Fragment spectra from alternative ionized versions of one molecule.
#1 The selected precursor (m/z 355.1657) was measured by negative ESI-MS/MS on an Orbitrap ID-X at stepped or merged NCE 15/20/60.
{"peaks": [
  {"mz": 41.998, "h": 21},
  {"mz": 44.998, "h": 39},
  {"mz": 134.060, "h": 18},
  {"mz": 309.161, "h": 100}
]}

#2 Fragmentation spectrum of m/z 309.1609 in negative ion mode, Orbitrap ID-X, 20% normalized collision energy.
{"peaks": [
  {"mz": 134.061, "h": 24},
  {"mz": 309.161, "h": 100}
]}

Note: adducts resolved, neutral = 310.1675 from 355.1657 as [M+HCOO]-, 310.1682 from 309.1609 as [M-H]-.
{"formula": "C19H22N2O2", "fragments": "from the [M-H]- precursor, 134.061 C8H8NO-", "smiles": "Cc1ccccc1C(=O)NCC(C)NC(=O)c1ccccc1C"}
